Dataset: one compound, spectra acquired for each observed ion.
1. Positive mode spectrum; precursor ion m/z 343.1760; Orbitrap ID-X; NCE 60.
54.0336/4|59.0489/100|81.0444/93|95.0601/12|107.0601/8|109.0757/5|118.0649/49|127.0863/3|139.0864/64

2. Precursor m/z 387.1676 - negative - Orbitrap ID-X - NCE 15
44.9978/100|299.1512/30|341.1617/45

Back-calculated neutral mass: 342.1687 from 343.1760 as [M+H]+, 342.1694 from 387.1676 as [M+HCOO]-.
Neutral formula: C18H22N4O3
Fragment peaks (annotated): from the [M+HCOO]- precursor, 341.1617 C18H21N4O3-, 299.1512 C16H19N4O2-
In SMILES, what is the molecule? COCCn1cc(CNC(=O)C2Cc3ccccc3N2C(C)=O)cn1
